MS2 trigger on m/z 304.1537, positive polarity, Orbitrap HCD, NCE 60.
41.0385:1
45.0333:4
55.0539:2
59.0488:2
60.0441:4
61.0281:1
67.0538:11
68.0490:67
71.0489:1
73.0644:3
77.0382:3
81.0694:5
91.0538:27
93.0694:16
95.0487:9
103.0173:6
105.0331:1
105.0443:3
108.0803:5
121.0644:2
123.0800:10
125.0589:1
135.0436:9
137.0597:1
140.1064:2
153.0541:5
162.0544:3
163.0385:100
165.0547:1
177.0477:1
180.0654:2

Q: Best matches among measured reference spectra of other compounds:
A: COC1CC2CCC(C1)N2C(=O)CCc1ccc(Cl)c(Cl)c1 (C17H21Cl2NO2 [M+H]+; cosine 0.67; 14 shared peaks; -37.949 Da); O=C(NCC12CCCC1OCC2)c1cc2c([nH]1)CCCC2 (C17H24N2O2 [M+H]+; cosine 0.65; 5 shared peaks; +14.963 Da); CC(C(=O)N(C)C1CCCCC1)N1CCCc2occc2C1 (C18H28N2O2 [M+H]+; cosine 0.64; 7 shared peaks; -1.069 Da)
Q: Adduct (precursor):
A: [M+H]+
Q: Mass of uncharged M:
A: 303.1471
Q: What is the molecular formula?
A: C17H21NO4
Q: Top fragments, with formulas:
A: 163.0385 C9H7O3+, 93.0694 C7H9+, 91.0538 C7H7+, 68.0490 C4H6N+, 67.0538 C5H7+
Q: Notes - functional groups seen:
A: ester, amide, methoxy, benzene ring, piperidine, pyrrolidine
Q: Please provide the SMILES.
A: COC(=O)c1ccc(C(=O)N2C3CCC2CC(OC)C3)cc1
